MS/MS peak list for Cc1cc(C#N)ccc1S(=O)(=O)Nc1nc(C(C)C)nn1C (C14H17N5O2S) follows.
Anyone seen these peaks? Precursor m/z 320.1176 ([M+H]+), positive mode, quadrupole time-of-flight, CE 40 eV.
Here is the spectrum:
strong (>30%): 139.099 140.106
medium (5-30%): 112.088 125.083
weak (<5%): 70.065
Collision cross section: 177.7
